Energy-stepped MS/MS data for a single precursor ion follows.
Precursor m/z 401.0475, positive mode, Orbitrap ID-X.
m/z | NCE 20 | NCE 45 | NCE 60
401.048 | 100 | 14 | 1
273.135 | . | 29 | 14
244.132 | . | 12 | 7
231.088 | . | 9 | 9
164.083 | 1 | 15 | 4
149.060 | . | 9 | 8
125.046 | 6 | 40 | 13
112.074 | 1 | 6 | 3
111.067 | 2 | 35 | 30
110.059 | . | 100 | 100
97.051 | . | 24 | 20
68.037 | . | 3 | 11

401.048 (C14H18IN4O2+) is most intense at low collision energy but is overtaken by 110.059 (C4H6N4+) at high collision energy.
- Name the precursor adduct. [M+H]+
- Provide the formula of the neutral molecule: C14H17IN4O2
- Class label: Ethers
- Annotated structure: Ic1cc(Oc2cnc(N)nc2N)c(C(C)C)cc1OC
